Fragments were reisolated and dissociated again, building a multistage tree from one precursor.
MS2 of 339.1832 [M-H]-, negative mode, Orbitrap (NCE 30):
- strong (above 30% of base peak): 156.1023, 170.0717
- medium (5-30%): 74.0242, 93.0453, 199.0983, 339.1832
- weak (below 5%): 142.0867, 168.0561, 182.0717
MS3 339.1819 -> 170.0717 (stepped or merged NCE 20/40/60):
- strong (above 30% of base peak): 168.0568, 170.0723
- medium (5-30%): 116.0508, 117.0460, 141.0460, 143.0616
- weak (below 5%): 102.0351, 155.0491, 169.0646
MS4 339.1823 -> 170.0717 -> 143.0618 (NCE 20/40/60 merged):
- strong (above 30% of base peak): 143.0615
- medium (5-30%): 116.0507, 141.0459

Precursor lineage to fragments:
C19H23N4O2- -(C9H15NO2)-> C10H8N3- -(CHN)-> C9H7N2-
1. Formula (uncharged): C19H24N4O2
2. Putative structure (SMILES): C1CCCCC1OCC(=O)N1CCc2[nH]cnc2C1c1cccnc1
